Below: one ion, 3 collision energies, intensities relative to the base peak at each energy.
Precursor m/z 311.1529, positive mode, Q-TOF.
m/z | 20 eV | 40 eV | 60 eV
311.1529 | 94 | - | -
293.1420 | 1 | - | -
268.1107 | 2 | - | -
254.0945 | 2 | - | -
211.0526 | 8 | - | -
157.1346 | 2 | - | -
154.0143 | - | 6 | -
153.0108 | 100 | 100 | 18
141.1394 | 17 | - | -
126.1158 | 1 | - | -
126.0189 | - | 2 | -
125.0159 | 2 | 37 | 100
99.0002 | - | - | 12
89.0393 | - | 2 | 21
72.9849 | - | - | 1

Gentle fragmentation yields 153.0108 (C8H6ClO+) as the main ion, while stronger fragmentation makes 125.0159 (C7H6Cl+) the main ion.
{"adduct": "[M+H]+", "fragments": "153.0108 C8H6ClO+; 141.1394 C8H17N2+; 125.0159 C7H6Cl+; 89.0393 C7H5+", "formula": "C16H23ClN2O2", "smiles": "Cc1cc(Cl)ccc1C(=O)N1CCN(CC(C)O)CC1C", "name": "1-[4-(4-chloro-2-methylbenzoyl)-3-methylpiperazin-1-yl]propan-2-ol"}
